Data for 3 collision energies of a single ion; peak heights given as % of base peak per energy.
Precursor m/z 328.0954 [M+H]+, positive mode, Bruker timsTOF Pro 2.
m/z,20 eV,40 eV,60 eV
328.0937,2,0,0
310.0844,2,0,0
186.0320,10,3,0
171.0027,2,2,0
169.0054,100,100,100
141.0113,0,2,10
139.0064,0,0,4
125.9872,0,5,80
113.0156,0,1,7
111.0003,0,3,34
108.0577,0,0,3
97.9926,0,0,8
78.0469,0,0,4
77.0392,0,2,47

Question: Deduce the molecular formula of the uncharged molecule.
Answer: C15H18ClNO5
Question: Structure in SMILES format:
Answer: COc1ccc(C(=O)NC2(CC(=O)O)CCOCC2)c(Cl)c1
